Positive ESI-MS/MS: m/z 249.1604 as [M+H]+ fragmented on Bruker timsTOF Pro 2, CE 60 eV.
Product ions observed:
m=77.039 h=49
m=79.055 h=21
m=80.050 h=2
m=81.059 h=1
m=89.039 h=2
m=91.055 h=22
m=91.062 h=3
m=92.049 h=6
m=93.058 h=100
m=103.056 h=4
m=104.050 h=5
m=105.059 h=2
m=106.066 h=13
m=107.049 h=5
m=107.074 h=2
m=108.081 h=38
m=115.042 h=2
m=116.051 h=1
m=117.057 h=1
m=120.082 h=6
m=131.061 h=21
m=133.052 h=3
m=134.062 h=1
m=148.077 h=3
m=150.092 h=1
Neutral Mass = 248.1525
Precursor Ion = C14H21N2O2+
Fragments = 131.061 C8H7N2+, 120.082 C8H10N+, 108.081 C7H10N+, 106.066 C7H8N+, 104.050 C7H6N+, 103.056 C8H7+, 91.055 C7H7+, 77.039 C6H5+
Diagnostic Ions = 77.039 = phenyl
Formula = C14H20N2O2
Rdbe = 6
Groups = amide; benzene ring
Smiles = CC(=O)Nc1cc(C(=O)N(C)C(C)C)ccc1C
